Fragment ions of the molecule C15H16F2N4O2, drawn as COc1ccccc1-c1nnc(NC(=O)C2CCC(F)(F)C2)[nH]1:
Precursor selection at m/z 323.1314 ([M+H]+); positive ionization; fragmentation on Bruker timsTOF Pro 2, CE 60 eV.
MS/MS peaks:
| m/z | rel. int. | ion |
|---|---|---|
| 65.039 | 2 |  |
| 78.047 | 2 |  |
| 85.045 | 48 | C5H6F+ |
| 103.042 | 2 |  |
| 104.026 | 4 |  |
| 104.050 | 3 |  |
| 105.033 | 2 | C7H5O+ |
| 105.051 | 3 | C5H7F2+ |
| 107.050 | 3 | C7H7O+ |
| 119.036 | 3 |  |
| 120.045 | 22 |  |
| 133.053 | 3 |  |
| 134.047 | 3 |  |
| 134.060 | 4 |  |
| 147.055 | 3 |  |
| 148.072 | 18 |  |
| 176.070 | 100 |  |
| 186.054 | 5 |  |
| 191.093 | 12 | C9H11N4O+ |
| 201.078 | 4 | C10H9N4O+ |
